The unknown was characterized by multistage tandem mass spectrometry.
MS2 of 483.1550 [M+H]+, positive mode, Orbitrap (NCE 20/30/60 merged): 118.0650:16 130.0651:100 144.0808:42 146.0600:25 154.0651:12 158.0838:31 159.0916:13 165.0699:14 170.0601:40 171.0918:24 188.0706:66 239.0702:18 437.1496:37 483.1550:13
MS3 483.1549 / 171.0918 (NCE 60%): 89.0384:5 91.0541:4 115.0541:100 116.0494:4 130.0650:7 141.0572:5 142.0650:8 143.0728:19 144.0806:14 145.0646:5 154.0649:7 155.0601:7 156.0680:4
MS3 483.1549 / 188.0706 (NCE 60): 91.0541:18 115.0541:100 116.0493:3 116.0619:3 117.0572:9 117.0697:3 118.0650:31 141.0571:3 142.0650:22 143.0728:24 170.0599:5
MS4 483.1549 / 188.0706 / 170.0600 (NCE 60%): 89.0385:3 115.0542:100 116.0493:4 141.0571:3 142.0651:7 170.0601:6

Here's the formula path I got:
C28H23N2O6+, minus C17H12O6 gives C11H11N2+
C28H23N2O6+, minus C17H13NO4 gives C11H10NO2+, minus H2O gives C11H8NO+
What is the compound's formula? C28H22N2O6. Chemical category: Neoflavones. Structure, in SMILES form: O=C(COc1ccc2c(-c3ccccc3)cc(=O)oc2c1)NC(Cc1c[nH]c2ccccc12)C(=O)O.
